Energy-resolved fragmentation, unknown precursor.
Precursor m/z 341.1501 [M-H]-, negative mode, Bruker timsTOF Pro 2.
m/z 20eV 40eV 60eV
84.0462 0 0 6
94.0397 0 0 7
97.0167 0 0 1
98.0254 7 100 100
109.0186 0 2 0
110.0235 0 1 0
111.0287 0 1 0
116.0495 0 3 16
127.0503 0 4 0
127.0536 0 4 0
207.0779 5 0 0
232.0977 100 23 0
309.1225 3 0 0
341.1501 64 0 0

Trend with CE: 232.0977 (C13H14NO3-) dominant early, 98.0254 (C4H4NO2-) dominant late.
{"fragments": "232.0977 C13H14NO3-; 116.0495 C8H6N-; 98.0254 C4H4NO2-", "formula": "C19H22N2O4", "name": "1-[(furan-2-yl)methyl]-N-{[2-(methoxymethyl)phenyl]methyl}-5-oxopyrrolidine-3-carboxamide", "smiles": "COCc1ccccc1CNC(=O)C1CC(=O)N(Cc2ccco2)C1"}
